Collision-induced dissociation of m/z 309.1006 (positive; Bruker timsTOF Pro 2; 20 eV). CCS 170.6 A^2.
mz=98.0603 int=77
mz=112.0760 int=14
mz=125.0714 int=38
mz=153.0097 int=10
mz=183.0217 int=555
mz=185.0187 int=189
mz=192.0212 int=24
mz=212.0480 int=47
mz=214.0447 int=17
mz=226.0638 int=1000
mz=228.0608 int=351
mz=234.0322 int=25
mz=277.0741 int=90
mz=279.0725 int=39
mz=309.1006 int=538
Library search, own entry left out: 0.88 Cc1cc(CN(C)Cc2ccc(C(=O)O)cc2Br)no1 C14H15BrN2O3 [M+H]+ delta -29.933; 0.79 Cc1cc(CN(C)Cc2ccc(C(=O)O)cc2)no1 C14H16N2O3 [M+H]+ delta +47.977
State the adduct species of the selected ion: [M+H]+
Formulas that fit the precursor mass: C11H18FN2O5P (-1.3 ppm), C15H17ClN2O3 (+1.8 ppm), C13H13FN4O4 (+4.0 ppm), C11H21ClF3O2P (+4.4 ppm), C13H14ClFN6 (-6.3 ppm); 55 CHNOPSFCl formulas within 10 ppm
Proposed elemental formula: C15H17ClN2O3
Identify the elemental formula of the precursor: C15H18ClN2O3+
Note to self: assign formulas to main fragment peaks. 277.0741 C14H14ClN2O2+, 226.0638 C11H13ClNO2+, 212.0480 C10H11ClNO2+, 183.0217 C9H8ClO2+, 125.0714 C6H9N2O+, 98.0603 C5H8NO+
Can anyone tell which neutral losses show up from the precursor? CH4O (methanol) to 277.0741
Structure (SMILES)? COC(=O)c1ccc(Cl)c(CN(C)Cc2cc(C)on2)c1
